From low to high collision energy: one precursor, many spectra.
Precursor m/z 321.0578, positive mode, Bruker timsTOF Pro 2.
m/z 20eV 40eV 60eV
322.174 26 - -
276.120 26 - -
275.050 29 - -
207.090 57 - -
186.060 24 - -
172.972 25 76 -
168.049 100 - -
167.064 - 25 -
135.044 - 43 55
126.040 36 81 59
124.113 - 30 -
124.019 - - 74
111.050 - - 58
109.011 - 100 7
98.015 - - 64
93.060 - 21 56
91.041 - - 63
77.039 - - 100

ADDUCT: [M+H]+
FRAGMENTS: 172.972 C6H5O2S2+; 168.049 C8H10NOS+; 109.011 C6H5S+
FORMULA: C11H16N2O5S2
SMILES: CC(=O)NCCc1ccc(S(=O)(=O)NC(C)C(=O)O)s1
